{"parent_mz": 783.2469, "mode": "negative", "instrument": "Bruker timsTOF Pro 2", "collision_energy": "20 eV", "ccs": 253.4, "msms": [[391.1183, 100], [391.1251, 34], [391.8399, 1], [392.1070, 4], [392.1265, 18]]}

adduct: [2M-H]-
formula: C16H20N6O4S
precursor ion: C32H39N12O8S2-
